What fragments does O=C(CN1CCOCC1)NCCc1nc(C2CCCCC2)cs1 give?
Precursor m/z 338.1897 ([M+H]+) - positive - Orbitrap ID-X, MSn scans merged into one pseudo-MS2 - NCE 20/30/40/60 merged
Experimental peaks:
mz,intensity
44.9793,83
55.0542,125
56.0494,123
58.9949,79
70.0650,53
70.9949,114
79.0542,50
100.0756,485
112.0214,155
124.0214,95
125.0292,49
145.0970,161
165.0658,65
173.0597,194
194.0997,999
338.1894,111
